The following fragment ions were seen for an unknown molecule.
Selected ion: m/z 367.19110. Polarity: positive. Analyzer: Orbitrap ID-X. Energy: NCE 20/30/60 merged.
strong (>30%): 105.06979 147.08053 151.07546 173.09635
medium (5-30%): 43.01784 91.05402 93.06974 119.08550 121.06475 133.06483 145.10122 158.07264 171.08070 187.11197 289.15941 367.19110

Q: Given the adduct [M+H]+, what is the neutral mass? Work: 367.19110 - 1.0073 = 366.1838 Da.
Candidates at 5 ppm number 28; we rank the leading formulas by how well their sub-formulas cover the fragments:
C20H27FO5 -1.2 ppm, 100%
C23H26O4 +2.0 ppm, 100%
C18H27ClN4O2 +4.3 ppm, 100%
C17H27N4O3P +4.8 ppm, 100%
Equal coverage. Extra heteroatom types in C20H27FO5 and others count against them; C23H26O4 stands (+2.0 ppm, RDBE 11).
Main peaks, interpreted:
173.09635 C12H13O+, loss of C11H14O3
158.07264 C11H10O+, loss of C12H17O3
151.07546 C9H11O2+, loss of C14H16O2
147.08053 C10H11O+, loss of C13H16O3
133.06483 C9H9O+, loss of C14H18O3
105.06979 C8H9+, loss of C15H18O4
43.01784 C2H3O+, loss of C21H24O3
Interpreted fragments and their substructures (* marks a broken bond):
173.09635 *C=C1C(*)CCC2=CC(=O)C=CC21C
133.06483 *CCC1=CC(=O)C=CC1(*)C
What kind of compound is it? Pregnane steroids
It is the C23H26O4 compound drawn as CC(=O)OCC(=O)C1=CCC2C3CCC4=CC(=O)C=CC4(C)C3=CCC12C.
